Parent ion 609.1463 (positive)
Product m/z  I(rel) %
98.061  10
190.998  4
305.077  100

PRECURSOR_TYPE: [2M+H]+. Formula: C12H14F2N2O3S. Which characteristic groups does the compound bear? lactam, sulfonamide, benzene ring, aryl fluoride. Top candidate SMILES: Cc1cc(F)c(S(=O)(=O)NC2CC(=O)N(C)C2)cc1F. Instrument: Bruker timsTOF Pro 2. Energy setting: stepped 20/40/60 eV. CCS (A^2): 224.3.
